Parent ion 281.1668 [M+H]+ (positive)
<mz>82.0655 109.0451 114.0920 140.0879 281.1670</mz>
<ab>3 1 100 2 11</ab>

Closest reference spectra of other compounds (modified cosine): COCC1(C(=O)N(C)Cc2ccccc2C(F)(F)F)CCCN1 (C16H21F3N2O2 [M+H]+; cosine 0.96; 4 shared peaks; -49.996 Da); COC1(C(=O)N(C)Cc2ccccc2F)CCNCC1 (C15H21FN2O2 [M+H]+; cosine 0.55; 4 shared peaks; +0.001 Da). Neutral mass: 280.1587. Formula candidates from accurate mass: C15H21FN2O2 (+2.9 ppm), C14H26ClFO2 (-3.6 ppm), C10H22ClFN6 (+6.0 ppm), C8H18F2N8O (+8.4 ppm), C10H24N4O3S (+9.3 ppm); 13 CHNOPSFCl formulas within 10 ppm. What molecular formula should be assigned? C15H21FN2O2. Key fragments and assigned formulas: 114.0920 C6H12NO+. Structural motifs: amide, methoxy, secondary amine, benzene ring, pyrrolidine, aryl fluoride. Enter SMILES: COCC1(C(=O)N(C)Cc2ccccc2F)CCCN1. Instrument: Bruker timsTOF Pro 2. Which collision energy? 20 eV. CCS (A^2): 162.8.
